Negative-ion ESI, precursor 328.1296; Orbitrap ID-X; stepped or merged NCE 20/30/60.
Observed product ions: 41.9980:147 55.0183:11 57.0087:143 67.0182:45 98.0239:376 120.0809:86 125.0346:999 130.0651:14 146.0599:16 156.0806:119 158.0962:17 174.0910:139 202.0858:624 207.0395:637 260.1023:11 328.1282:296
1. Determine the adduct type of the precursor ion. [M-H]-
2. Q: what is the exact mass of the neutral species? 329.1376
3. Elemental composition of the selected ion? C17H18N3O4-
4. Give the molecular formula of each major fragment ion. 207.0395 C9H7N2O4-, 202.0858 C12H12NO2-, 174.0910 C11H12NO-, 156.0806 C11H10N-, 125.0346 C5H5N2O2-, 98.0239 C4H4NO2-, 57.0087 CHN2O-, 41.9980 CNO-
5. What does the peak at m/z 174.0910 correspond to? C11H12NO-
6. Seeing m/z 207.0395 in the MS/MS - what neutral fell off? C8H11N
7. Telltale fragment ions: 41.9980 = cyanate
8. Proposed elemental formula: C17H19N3O4
9. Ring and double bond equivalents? 10
10. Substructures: amide; benzene ring; furan
11. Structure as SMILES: Cc1ccc(NC(=O)CCC(=O)NNC(=O)c2ccco2)c(C)c1
